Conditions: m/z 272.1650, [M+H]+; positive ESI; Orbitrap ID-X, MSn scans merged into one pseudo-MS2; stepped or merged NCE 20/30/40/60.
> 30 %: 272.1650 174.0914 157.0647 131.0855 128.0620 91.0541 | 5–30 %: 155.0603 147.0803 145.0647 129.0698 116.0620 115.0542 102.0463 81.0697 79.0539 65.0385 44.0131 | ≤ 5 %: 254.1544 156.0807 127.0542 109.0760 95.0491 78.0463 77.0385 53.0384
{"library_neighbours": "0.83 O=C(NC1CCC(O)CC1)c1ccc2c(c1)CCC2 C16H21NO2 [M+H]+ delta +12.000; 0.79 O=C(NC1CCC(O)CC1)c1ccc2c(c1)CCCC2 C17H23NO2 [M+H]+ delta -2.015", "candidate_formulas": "C8H23FN5O2P (+1.4 ppm), C17H21NO2 (+1.8 ppm), C14H22FNO3 (-2.4 ppm), C7H19F2N7O2 (+3.3 ppm); 9 CHNOPSFCl formulas within 5 ppm", "formula": "C17H21NO2", "rdbe": "8", "smiles": "O=C(NC1CCC(O)CC1)c1ccc2c(c1)CCC=C2", "name": "N-[(1r,4r)-4-hydroxycyclohexyl]-7,8-dihydronaphthalene-2-carboxamide"}
